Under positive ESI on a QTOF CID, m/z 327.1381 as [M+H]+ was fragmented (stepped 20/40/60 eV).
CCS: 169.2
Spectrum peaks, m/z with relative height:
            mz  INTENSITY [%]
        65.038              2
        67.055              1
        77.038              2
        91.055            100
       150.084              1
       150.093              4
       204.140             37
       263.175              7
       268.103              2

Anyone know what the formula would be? C15H22N2O4S. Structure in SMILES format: NC(=O)CC(NS(=O)(=O)Cc1ccccc1)C1CCOCC1.
